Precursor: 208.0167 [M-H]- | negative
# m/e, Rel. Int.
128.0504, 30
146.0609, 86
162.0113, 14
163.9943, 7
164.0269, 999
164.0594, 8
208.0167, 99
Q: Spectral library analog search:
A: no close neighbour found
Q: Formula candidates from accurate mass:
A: C8H4FN3O3 (+1.5 ppm), C10H8ClNO2 (-1.8 ppm), C5H9Cl2N5 (+2.3 ppm), C6H6F3N3S (+2.5 ppm), C5H5F2N3O4 (-4.0 ppm); 6 CHNOPSFCl formulas within 5 ppm
Q: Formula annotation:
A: C10H8ClNO2
Q: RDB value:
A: 7
Q: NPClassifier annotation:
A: Alkaloids; Tryptophan alkaloids; Simple indole alkaloids
Q: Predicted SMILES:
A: OC(=O)Cc1c[nH]c2cccc(Cl)c12
Q: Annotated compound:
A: 4-Chloroindole-3-acetic acid
Q: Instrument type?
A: Orbitrap ID-X, MSn scans merged into one pseudo-MS2
Q: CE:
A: NCE 15/20/40/60 merged
